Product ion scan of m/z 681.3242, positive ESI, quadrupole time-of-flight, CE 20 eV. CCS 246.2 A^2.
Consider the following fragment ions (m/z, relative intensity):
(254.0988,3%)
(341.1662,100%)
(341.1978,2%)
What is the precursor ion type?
[2M+H]+
Anyone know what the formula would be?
C20H21FN2O2
